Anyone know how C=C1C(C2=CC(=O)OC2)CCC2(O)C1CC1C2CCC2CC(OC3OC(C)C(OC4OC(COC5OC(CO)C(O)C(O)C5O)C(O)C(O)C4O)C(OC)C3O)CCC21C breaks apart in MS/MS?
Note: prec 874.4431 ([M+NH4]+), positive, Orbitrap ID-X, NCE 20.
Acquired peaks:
85.028 999 C4H5O2+
91.054 409 C7H7+
111.044 300 C6H7O2+
129.054 885 C6H9O3+
145.049 307 C6H9O4+
221.066 474 C8H13O7+
323.134 435 C13H23O9+
373.237 699 C23H33O4+
